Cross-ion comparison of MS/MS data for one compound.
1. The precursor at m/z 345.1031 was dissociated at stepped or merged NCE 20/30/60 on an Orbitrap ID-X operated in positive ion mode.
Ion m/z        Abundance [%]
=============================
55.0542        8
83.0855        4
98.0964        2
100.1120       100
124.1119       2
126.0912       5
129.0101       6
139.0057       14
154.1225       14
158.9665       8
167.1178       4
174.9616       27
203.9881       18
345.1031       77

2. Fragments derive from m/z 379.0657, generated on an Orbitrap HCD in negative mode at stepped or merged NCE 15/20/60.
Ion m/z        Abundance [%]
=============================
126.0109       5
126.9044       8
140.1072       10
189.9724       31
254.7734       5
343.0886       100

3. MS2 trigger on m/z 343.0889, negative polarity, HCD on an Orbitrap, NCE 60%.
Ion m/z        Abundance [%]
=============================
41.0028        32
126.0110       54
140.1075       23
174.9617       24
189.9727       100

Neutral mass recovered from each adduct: 344.0958 from 345.1031 as [M+H]+; 344.0963 from 379.0657 as [M+Cl]-; 344.0962 from 343.0889 as [M-H]-.
1. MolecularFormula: C15H21ClN2O3S
2. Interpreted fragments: from the [M+H]+ precursor, 203.9881 C7H7ClNO2S+, 174.9616 C6H4ClO2S+, 154.1225 C9H16NO+, 100.1120 C6H14N+, 55.0542 C4H7+
3. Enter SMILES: CC1CCN(C(=O)CCNS(=O)(=O)c2ccc(Cl)cc2)CC1
